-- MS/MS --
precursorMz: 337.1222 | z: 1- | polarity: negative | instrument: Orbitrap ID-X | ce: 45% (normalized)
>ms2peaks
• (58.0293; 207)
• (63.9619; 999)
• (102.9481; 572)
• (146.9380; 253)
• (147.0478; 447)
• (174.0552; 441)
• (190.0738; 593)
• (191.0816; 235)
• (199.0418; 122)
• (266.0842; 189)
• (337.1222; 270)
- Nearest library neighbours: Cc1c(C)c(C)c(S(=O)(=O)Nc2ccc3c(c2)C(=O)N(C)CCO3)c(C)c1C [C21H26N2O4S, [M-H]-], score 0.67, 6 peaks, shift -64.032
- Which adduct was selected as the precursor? [M-H]-
- Which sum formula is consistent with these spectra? C16H22N2O4S
- What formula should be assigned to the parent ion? C16H21N2O4S-
- Assigned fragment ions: 190.0738 C10H10N2O2-, 147.0478 C6H11O2S-, 63.9619 O2S-
- Structural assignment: CN1CCOc2ccc(NS(=O)(=O)C3CCCCC3)cc2C1=O
